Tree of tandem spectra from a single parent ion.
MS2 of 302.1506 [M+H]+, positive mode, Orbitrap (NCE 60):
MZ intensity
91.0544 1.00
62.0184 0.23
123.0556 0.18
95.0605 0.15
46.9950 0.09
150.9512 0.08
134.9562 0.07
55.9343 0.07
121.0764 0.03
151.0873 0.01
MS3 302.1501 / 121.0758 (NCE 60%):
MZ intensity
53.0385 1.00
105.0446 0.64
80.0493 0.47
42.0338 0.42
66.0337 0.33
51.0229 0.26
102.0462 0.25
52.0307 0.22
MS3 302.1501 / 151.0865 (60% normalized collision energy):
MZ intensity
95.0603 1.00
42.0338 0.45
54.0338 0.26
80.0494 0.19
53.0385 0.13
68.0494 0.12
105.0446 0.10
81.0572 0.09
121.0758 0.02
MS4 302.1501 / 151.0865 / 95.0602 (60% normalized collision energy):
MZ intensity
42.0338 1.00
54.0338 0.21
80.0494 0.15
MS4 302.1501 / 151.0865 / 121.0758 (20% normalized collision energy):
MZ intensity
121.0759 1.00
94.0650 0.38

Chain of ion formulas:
C16H20N3O3+, minus C9H11NO3 gives C7H9N2+
C16H20N3O3+, minus C8H9NO2 gives C8H11N2O+, minus C3H4O gives C5H7N2+
C16H20N3O3+, minus C8H9NO2 gives C8H11N2O+, minus CH2O gives C7H9N2+
Formula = C16H19N3O3
Smiles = Cn1cc(C2CCOC2C(=O)NOCc2ccccc2)cn1
Name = rac-(2R,3R)-N-(benzyloxy)-3-(1-methyl-1H-pyrazol-4-yl)oxolane-2-carboxamide
